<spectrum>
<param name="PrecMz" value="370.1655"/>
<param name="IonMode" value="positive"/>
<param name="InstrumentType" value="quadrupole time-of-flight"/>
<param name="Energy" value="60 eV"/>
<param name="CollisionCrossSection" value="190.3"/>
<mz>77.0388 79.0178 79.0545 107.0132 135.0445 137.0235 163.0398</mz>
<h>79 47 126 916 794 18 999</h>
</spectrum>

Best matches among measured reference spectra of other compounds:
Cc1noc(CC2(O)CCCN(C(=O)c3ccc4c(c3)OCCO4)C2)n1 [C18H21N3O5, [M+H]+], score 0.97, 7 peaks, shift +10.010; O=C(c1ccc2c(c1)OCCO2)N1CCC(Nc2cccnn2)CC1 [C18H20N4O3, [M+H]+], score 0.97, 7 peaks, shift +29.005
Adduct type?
[M+H]+
Monoisotopic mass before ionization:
369.1576
Formula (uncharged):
C21H23NO5
Which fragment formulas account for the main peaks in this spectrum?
163.0398 C9H7O3+, 135.0445 C8H7O2+, 107.0132 C6H3O2+
Structural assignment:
CC(CCc1ccccc1)NC(=O)COC(=O)c1ccc2c(c1)OCCO2
Identified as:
[(4-phenylbutan-2-yl)carbamoyl]methyl 2,3-dihydro-1,4-benzodioxine-6-carboxylate
